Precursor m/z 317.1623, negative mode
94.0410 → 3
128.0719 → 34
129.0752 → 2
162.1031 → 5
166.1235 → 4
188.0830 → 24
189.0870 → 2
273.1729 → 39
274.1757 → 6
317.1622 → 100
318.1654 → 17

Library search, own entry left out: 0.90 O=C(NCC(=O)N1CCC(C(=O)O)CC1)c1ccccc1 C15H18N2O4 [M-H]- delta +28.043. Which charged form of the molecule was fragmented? [M-H]-. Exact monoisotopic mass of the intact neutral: 318.1692. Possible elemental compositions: C16H22N4O3 (+1.2 ppm), C14H24F2N4S (+1.9 ppm), C10H23N8O2P (+4.5 ppm), C16H25ClF2N2 (+6.7 ppm), C16H22F4N2 (-7.3 ppm); 24 CHNOPSFCl formulas within 10 ppm. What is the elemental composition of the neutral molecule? C16H22N4O3. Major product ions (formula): 273.1729 C15H21N4O-; 188.0830 C10H10N3O-; 166.1235 C10H16NO-; 162.1031 C9H12N3-; 128.0719 C6H10NO2-; 94.0410 C4H4N3-. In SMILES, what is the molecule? O=C(O)C1CCCCN1C(=O)C1CCN(c2cnccn2)CC1. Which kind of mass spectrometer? Bruker timsTOF Pro 2. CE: 20 eV. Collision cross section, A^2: 182.3.
